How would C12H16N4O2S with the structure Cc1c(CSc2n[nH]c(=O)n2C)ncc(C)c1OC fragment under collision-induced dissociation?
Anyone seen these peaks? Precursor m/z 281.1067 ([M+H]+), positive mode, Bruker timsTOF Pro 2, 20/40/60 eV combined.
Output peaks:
- STRONG (30-100%): 136.0764 [C8H10NO+], 151.1000, 281.1074 [C12H17N4O2S+]
- MEDIUM (5-30%): 77.0397, 93.0706, 106.0657 [C7H8N+], 108.0815 [C7H10N+], 120.0815 [C8H10N+], 121.0892 [C8H11N+], 122.0969 [C8H12N+], 150.0921 [C9H12NO+], 182.0643 [C9H12NOS+]
CCS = 163.8
